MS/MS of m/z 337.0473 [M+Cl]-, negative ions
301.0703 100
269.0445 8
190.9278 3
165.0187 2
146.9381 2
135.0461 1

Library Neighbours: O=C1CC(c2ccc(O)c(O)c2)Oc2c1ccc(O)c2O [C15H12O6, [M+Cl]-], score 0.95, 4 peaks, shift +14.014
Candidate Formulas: C13H6N10 (+0.7 ppm), C16H14O6 (-3.8 ppm), C20H14OS (+4.5 ppm), C8H16ClFN4O5 (-4.7 ppm); 28 CHNOPSFCl formulas within 5 ppm
Formula: C16H14O6
Fragments: 301.0703 C16H13O6-, 269.0445 C15H9O5-
Np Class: Shikimates and Phenylpropanoids > Flavonoids
Smiles: COc1cc(O)c2c(c1)OC(c1cc(O)cc(O)c1)CC2=O
Name: Blumeatin
Reported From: Vitex agnus-castus, Dodonaea viscosa
Instrument: Orbitrap ID-X
Collision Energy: 15% (normalized)
